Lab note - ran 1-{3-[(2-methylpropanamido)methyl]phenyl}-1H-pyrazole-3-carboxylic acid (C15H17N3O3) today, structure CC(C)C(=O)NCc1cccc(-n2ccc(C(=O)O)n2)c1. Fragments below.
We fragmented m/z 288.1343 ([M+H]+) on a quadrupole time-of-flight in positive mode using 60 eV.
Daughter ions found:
['155.0611': 999 = C10H7N2+; '128.0496': 688 = C9H6N+; '101.0388': 469; '77.0387': 314 = C6H5+; '89.0383': 226 = C7H5+; '130.0655': 105 = C9H8N+]
Collision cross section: 165.2
